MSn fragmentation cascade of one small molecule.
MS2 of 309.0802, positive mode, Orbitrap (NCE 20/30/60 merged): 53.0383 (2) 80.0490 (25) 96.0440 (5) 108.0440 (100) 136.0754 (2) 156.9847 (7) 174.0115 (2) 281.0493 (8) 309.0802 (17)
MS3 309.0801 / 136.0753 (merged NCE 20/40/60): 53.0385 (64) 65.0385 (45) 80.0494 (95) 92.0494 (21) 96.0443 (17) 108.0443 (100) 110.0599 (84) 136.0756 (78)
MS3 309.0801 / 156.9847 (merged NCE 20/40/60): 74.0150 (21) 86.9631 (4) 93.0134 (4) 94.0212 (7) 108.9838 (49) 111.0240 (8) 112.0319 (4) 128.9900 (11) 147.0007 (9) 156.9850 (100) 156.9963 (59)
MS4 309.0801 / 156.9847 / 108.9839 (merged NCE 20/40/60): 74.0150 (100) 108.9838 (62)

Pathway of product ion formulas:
C15H15ClFN2O2+, minus C7H5ClFNO gives C8H10NO+
C15H15ClFN2O2+, minus C8H12N2O gives C7H3ClFO+, minus CHFO gives C6H2Cl+
Question: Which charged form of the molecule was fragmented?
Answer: [M+H]+
Question: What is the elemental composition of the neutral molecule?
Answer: C15H14ClFN2O2
Question: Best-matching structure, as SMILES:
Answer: CCOc1ncccc1CNC(=O)c1cc(F)ccc1Cl
Question: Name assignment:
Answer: 2-CHLORO-N-[(2-ETHOXYPYRIDIN-3-YL)METHYL]-5-FLUOROBENZAMIDE
